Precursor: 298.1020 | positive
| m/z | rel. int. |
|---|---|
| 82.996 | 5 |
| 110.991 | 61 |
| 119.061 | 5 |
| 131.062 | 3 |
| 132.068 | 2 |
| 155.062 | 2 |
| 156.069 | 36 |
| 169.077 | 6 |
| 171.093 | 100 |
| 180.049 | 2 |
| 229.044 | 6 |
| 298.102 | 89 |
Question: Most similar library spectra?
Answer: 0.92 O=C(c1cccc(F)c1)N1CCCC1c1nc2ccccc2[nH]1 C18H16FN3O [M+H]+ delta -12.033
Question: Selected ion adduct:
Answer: [M+H]+
Question: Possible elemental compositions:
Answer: C16H15N3OS (+3.8 ppm), C11H21FNO3PS (-5.6 ppm), C13H19N3OS2 (-7.5 ppm), C18H16ClNO (+9.0 ppm); 34 CHNOPSFCl formulas within 10 ppm
Question: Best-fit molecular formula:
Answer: C16H15N3OS
Question: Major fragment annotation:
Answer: 171.093 C11H11N2+; 169.077 C11H9N2+; 156.069 C10H8N2+; 119.061 C7H7N2+; 110.991 C5H3OS+; 82.996 C4H3S+
Question: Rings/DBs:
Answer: 11
Question: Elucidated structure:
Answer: C1(c2nc3ccccc3[nH]2)CCCN1C(=O)c1ccsc1
Question: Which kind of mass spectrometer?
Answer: Bruker timsTOF Pro 2
Question: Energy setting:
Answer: 20/40/60 eV combined
